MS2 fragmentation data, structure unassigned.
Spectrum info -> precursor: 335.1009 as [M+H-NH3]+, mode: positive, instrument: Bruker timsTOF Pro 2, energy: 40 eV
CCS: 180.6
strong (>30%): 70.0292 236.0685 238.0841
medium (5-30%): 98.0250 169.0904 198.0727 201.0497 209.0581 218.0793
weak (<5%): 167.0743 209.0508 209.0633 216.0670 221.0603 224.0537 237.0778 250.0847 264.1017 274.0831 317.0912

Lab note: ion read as [M+H-NH3]+, so M = 335.1009 + 16.0193 = 351.1202 Da.
formula_candidates=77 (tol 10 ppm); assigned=C17H16F3N3O2; error=+2.0 ppm; rdbe=10
Diagnostic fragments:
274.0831 C16H11F3N+, loss of CH3NO2
238.0841 C13H11F3N+, loss of C4H3NO2
236.0685 C13H9F3N+, loss of C4H5NO2
218.0793 C10H11F3NO+, loss of C7H3NO
201.0497 C13H7F2+, loss of C4H7FN2O2
198.0727 C10H10F2NO+, loss of C7H4FNO
98.0250 C4H4NO2+, loss of C13H10F3N
70.0292 C3H4NO+, loss of C14H10F3NO
Rough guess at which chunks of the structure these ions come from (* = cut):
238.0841 *Nc1ccc(-c2ccccc2)c(C(F)(F)F)c1
236.0685 *Nc1ccc(-c2ccccc2)c(C(F)(F)F)c1
218.0793 *CCC(=O)Nc1ccc(*)c(C(F)(F)F)c1
98.0250 *C(=O)CCNC(*)=O
Result: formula C17H16F3N3O2, SMILES c1(-c2ccc(NC(=O)CCNC(N)=O)cc2C(F)(F)F)ccccc1
